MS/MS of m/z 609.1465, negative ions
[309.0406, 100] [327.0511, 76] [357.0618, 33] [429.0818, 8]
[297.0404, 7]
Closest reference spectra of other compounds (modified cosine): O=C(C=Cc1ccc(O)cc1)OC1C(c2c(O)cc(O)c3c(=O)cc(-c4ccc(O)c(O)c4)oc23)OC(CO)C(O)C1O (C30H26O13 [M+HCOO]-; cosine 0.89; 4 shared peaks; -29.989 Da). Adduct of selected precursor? [M-H]-. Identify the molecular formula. C27H30O16. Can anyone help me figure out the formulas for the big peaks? 429.0818 C21H17O10-, 357.0618 C18H13O8-, 327.0511 C17H11O7-, 309.0406 C17H9O6-, 297.0404 C16H9O6-. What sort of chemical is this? Phenylpropanoids and polyketides / Flavonoids. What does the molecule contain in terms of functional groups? phenol, alcohol, glycoside, benzene ring. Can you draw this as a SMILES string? O=c1cc(-c2ccc(O)c(O)c2)oc2c(C3OC(CO)C(O)C(O)C3OC3OC(CO)C(O)C(O)C3O)c(O)cc(O)c12. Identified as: 2''-O-beta-L-galactopyranosylorientin. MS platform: Orbitrap ID-X. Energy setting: NCE 45%.
